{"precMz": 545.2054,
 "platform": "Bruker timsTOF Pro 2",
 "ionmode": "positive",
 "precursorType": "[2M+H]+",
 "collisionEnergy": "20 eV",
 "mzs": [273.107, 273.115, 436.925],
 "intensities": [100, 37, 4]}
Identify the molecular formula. C15H16N2OS
